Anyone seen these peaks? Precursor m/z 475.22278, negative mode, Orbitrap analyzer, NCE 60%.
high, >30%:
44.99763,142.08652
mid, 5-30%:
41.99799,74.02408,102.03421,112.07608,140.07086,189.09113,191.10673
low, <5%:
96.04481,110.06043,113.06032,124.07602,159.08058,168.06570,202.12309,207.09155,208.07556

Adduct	[M+HCOO]-
Precursor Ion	C28H31N2O5-
Fragments	191.10673 C12H15O2-, 142.08652 C7H12NO2-, 140.07086 C7H10NO2-, 112.07608 C6H10NO-, 41.99799 CNO-
Formula	C27H30N2O3
Rdbe	14
Smiles	O=C(NCC(O)(c1ccccc1)C1CCOCC1)NC(c1ccccc1)c1ccccc1
